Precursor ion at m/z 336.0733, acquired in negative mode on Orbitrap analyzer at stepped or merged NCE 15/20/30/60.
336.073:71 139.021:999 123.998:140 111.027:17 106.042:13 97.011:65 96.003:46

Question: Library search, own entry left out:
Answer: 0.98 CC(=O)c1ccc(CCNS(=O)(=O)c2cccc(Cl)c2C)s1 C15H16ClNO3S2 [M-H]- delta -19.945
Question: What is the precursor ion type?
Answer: [M-H]-
Question: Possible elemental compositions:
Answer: C16H19NO3S2 (-0.2 ppm), C8H12F5N5O4 (-1.1 ppm), C11H11F4N5O3 (+2.3 ppm), C10H20N5O2PS2 (+2.9 ppm); 41 CHNOPSFCl formulas within 5 ppm
Question: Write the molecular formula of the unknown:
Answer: C16H19NO3S2
Question: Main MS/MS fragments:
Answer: 139.021 C7H7OS-; 123.998 C6H4OS-; 97.011 C5H5S-; 96.003 C5H4S-
Question: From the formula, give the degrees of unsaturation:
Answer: 8
Question: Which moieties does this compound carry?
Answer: ketone; sulfonamide; benzene ring; thiophene
Question: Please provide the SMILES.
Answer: CC(=O)c1ccc(CCNS(=O)(=O)Cc2cccc(C)c2)s1
